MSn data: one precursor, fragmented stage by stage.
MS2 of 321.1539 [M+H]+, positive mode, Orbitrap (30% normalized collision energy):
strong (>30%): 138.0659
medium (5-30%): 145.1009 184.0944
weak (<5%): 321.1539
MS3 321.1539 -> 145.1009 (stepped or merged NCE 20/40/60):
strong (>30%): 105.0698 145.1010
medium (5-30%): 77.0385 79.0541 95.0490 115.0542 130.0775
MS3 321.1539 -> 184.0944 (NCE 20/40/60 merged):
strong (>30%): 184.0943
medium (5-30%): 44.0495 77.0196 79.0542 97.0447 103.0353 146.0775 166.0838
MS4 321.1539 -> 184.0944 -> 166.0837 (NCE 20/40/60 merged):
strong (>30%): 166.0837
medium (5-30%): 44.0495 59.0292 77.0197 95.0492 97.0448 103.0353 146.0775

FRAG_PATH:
C13H20F3N4O2+ -(C6H7N3O)-> C7H13F3NO+ -(H2O)-> C7H11F3N+
Formula	C13H19F3N4O2
Name	N-(1,3-dimethyl-1H-pyrazol-5-yl)-4-hydroxy-4-(trifluoromethyl)azepane-1-carboxamide
Smiles	Cc1cc(NC(=O)N2CCCC(O)(C(F)(F)F)CC2)n(C)n1
